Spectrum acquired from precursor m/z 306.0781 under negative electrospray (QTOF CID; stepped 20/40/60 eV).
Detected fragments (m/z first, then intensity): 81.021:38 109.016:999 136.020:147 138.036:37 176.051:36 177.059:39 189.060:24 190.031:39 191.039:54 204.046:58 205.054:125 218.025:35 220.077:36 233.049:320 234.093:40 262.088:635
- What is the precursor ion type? [M-H]-
- Characteristic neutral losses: CO2 (carbon dioxide) to 262.088
- From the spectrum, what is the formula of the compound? C15H14FNO5
- Tentative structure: o1c(C(=O)O)ccc1C(=O)NCc1ccc(OCC)c(F)c1
